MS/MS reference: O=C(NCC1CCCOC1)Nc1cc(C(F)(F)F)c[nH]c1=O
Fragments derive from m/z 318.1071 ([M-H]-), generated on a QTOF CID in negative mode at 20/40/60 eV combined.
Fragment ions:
strong (>30%): 157.022 [C6H3F2N2O-] 177.028 [C6H4F3N2O-] 203.008 [C7H2F3N2O2-]
medium (5-30%): 183.001 [C7HF2N2O2-]
weak (<5%): 107.006 135.000 318.108 [C13H15F3N3O3-]
